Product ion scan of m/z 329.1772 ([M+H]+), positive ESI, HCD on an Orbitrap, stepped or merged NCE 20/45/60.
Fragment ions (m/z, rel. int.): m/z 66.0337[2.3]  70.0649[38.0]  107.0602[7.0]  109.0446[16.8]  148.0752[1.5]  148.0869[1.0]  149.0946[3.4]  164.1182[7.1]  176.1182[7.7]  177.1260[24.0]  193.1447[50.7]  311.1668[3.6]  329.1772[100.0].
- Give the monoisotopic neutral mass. 328.1699
- Give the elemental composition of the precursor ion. C18H22FN4O+
- Name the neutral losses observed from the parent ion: H2O (water) to 311.1668
- Write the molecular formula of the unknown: C18H21FN4O
- What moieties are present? amide; aniline nitrogen; benzene ring; pyrrolidine; pyrimidine; aryl fluoride
- SMILES: Cc1cc(N2CCCC2)nc(CNC(=O)Cc2ccc(F)cc2)n1
